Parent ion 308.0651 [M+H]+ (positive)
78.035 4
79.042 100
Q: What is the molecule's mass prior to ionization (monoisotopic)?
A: 307.0569
Q: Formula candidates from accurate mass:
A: C14H8F3N3O2 (+3.1 ppm), C9H17ClF2NO4P (+8.6 ppm), C7H18ClN3O6S (-8.7 ppm); 63 CHNOPSFCl formulas within 10 ppm
Q: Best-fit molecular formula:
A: C14H8F3N3O2
Q: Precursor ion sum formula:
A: C14H9F3N3O2+
Q: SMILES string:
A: Fc1ccc(OC(F)F)cc1-c1noc(-c2ccncc2)n1
Q: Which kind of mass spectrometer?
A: Bruker timsTOF Pro 2
Q: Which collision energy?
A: 60 eV
Q: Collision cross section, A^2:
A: 174.9
